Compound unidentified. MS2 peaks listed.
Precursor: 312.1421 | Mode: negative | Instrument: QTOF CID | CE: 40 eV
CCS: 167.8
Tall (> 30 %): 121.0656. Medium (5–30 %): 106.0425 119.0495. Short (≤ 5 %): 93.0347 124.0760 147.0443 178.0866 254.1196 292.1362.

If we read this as [M-H]-, the neutral should be 312.1421 + 1.0073 = 313.1494 Da.
Accurate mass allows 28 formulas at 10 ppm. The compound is C16H21F2NO3 (+1.4 ppm, 6 rings plus double bonds).
Going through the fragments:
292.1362 C16H19FNO3-, loss of hydrogen fluoride (FH)
147.0443 C9H7O2-, loss of C7H13F2NO
121.0656 C8H9O-, loss of C8H11F2NO2
119.0495 C8H7O-, loss of C8H13F2NO2
106.0425 C7H6O-, loss of C9H14F2NO2
Answer: N-[(4,4-difluoro-1-hydroxycyclohexyl)methyl]-2-(3-hydroxyphenyl)propanamide; C16H21F2NO3; CC(C(=O)NCC1(O)CCC(F)(F)CC1)c1cccc(O)c1
